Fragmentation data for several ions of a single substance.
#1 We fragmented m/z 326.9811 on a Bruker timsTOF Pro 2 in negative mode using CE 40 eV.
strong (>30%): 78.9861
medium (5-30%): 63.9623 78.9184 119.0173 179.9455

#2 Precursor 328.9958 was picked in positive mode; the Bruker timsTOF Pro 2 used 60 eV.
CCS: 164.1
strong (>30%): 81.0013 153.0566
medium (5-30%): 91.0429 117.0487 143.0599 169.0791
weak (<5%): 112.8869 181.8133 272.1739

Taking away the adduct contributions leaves 327.9884 from 326.9811 as [M-H]-; 327.9885 from 328.9958 as [M+H]+.
{"formula": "C12H13BrN2O2S", "fragments": "from the [M-H]- precursor, 179.9455 C7H3BrN-, 119.0173 C4H7O2S-, 78.9861 CH3O2S-, 78.9184 Br-, 63.9623 O2S-", "smiles": "CS(=O)(=O)C1(CNc2ccc(Br)cc2C#N)CC1"}
